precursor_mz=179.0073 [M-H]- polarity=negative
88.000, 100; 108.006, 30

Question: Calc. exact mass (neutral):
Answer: 180.0147
Question: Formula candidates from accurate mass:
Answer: C5H3F3N2O2 (-0.5 ppm), C10H6ClF (+2.1 ppm), C6H7F2O2P (-3.3 ppm), C7H7ClF2O (-4.3 ppm)
Question: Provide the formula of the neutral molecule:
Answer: C5H3F3N2O2
Question: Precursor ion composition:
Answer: C5H2F3N2O2-
Question: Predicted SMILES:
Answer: O=C(O)c1[nH]ncc1C(F)(F)F
Question: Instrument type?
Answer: Orbitrap ID-X
Question: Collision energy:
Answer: 60% (normalized)
